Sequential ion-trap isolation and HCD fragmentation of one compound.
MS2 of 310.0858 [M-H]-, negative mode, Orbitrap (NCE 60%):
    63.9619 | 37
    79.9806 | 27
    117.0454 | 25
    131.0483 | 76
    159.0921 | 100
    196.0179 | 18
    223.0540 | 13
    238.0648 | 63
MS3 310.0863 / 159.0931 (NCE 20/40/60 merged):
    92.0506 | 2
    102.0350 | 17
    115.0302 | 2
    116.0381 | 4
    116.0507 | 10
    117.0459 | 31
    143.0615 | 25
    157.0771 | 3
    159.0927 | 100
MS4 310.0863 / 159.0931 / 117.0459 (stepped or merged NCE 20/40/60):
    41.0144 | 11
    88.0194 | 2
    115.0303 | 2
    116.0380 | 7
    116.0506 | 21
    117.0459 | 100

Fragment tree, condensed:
C13H16N3O4S-, minus C3H5NO4S gives C10H11N2-, minus C3H6 gives C7H5N2-
FORMULA: C13H17N3O4S
SMILES: CC(NS(=O)(=O)c1ccc2c(cnn2C(C)C)c1)C(=O)O
